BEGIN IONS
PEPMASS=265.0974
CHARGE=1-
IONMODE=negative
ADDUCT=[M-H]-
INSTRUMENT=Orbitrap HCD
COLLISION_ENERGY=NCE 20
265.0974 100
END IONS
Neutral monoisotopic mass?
266.1055
Formulas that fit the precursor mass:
C8H18N4O4S (-0.8 ppm), C9H11FN8O (+2.6 ppm), C16H14N2O2 (-3.2 ppm); 10 CHNOPSFCl formulas within 5 ppm
Which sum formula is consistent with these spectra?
C16H14N2O2
Composition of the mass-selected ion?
C16H13N2O2-
